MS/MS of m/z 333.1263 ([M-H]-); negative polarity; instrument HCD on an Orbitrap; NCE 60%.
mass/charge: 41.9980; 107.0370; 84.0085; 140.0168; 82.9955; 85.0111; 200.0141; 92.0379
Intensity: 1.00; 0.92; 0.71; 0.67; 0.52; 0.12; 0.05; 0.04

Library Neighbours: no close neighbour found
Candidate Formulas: C10H25ClFN4O3P (-0.3 ppm), C13H24ClN4O2P (+3.1 ppm), C13H18N8OS (+3.4 ppm), C17H22N2O3S (-4.6 ppm), C11H21F3N2O6 (-4.8 ppm); 32 CHNOPSFCl formulas within 5 ppm
Formula: C17H22N2O3S
Precursor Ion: C17H21N2O3S-
Groups: alcohol, urea, benzene ring, thiophene
Smiles: CCCCOc1ccc(NC(=O)NCC(O)c2cccs2)cc1
